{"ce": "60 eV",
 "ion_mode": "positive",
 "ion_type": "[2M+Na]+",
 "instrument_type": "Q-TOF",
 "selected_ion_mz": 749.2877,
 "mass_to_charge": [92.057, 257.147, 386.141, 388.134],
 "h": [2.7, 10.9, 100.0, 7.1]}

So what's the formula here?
C19H25NO4S
Elucidated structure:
C(C)Oc1ccc(OCC)cc1S(=O)(=O)N(CC)Cc1ccccc1
